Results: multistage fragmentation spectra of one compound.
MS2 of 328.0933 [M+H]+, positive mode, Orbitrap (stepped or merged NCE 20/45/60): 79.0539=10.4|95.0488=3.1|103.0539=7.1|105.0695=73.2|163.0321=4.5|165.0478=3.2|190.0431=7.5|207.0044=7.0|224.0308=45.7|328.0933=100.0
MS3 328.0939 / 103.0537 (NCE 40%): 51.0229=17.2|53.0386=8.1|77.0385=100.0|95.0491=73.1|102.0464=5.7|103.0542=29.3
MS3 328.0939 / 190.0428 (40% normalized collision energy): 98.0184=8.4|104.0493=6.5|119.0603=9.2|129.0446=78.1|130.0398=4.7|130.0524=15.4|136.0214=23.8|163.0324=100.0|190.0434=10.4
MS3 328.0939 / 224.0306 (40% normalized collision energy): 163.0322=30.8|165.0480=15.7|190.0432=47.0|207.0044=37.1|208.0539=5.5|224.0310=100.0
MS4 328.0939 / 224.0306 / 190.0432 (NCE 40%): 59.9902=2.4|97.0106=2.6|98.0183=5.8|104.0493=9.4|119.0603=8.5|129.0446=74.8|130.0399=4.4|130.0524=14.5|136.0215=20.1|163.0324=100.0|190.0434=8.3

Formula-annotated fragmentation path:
C17H18N3S2+, minus C9H11N3S2 gives C8H7+
C17H18N3S2+, minus C8H10S gives C9H8N3S+
C17H18N3S2+, minus C8H8 gives C9H10N3S2+, minus H2S gives C9H8N3S+
FORMULA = C17H17N3S2
SMILES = C1CCc2c1sc1nc(SCCc3ccccc3)nc(N)c21
